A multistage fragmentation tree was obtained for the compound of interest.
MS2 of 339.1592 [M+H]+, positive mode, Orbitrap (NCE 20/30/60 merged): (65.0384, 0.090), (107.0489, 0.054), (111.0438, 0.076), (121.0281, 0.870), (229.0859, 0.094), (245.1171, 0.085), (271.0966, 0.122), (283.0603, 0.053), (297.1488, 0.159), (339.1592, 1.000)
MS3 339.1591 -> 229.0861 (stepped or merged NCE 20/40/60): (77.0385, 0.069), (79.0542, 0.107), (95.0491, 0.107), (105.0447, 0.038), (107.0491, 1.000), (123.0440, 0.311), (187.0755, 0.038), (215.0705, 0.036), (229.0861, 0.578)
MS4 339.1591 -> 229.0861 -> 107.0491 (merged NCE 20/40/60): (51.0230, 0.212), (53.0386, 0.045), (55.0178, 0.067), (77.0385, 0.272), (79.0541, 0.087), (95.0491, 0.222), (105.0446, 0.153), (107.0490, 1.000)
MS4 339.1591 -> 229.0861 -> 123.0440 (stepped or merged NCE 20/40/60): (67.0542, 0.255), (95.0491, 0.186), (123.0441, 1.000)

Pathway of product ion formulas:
C21H23O4+ -(C7H10O)-> C14H13O3+ -(C7H6O2)-> C7H7O+
C21H23O4+ -(C7H10O)-> C14H13O3+ -(C7H6O)-> C7H7O2+
1. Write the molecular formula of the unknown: C21H22O4
2. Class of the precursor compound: Chalcones and dihydrochalcones
3. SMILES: C=CC(C)(C)c1cc(C=CC(=O)c2ccc(OC)cc2)c(O)cc1O
